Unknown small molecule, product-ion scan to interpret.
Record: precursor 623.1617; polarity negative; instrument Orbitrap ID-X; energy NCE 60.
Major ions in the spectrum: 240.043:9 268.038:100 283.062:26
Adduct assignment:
[M+HCOO]-
Identify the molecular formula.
C27H30O14
Structure, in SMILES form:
COc1cc2c(=O)c(-c3ccc(O)cc3)coc2cc1OC1OC(COC2OCC(O)C(O)C2O)C(O)C(O)C1O
Q: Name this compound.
6''-O-xylosyl-glycitin
